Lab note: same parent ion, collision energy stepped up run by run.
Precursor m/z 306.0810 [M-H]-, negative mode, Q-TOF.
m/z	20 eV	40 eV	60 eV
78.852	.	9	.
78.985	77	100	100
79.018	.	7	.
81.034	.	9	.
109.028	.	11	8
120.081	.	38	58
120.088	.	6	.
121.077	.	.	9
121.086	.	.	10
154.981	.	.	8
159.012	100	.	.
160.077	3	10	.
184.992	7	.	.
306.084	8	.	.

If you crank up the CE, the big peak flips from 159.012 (C6H7O3S-) to 78.985 (CH3O2S-).
Question: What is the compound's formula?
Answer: C15H17NO4S
Question: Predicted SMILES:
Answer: Cc1cc(C)cc(NC(=O)CS(=O)(=O)c2ccoc2C)c1
